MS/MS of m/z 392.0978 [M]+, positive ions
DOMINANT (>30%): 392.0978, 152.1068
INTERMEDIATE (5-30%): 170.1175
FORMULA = C19H22NO4S2+
PRECURSOR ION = C19H22NO4S2+
FRAGMENTS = 170.1175 C9H16NO2+, 152.1068 C9H14NO+
CLASS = Organoheterocyclic compounds > Oxazinanes > Morpholines
GROUPS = ester, alcohol, quaternary ammonium, piperidine, morpholine, pyrrolidine, thiophene
SMILES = C[N+]1(C)C2CC(OC(=O)C(O)(c3cccs3)c3cccs3)CC1C1OC12
NAME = Tiotropium
INSTRUMENT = Orbitrap ID-X
COLLISION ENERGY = NCE 20%
